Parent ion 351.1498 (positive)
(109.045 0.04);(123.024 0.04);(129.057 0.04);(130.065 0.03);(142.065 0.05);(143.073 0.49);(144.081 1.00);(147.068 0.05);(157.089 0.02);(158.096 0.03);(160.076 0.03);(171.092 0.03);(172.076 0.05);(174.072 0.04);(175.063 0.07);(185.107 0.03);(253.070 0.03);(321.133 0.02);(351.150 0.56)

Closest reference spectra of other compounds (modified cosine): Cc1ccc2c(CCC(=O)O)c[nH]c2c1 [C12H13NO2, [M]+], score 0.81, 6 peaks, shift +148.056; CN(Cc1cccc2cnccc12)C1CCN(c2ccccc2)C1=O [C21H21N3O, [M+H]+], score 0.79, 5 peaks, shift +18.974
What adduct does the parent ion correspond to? [M+H]+
Elemental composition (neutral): C21H19FN2O2
Formula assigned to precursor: C21H20FN2O2+
What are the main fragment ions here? 175.063 C10H9NO2+; 144.081 C10H10N+; 143.073 C10H9N+
The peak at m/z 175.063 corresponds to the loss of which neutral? C11H11FN
Which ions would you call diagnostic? 109.045 = fluorobenzyl
Can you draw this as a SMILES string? Cc1cc(C(=O)N2CCC(O)(c3ccc(F)cc3)C2)c2ccccc2n1
Instrument: Orbitrap ID-X
Which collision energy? stepped or merged NCE 20/60
